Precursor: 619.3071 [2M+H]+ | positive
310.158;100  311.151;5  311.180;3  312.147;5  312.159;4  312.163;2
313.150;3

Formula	C15H23N3O2S
Fragments	310.158 C15H24N3O2S+
Instrument	Bruker timsTOF Pro 2
Collision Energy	20 eV
Ccs	255.5
